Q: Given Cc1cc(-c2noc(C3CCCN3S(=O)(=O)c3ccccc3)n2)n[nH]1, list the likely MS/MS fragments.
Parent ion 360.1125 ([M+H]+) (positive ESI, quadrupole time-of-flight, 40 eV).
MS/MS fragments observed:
strong (>30%): 77.039 [C6H5+] 141.001 [C6H5O2S+] 210.059 [C10H12NO2S+]
weak (<5%): 142.997 212.058
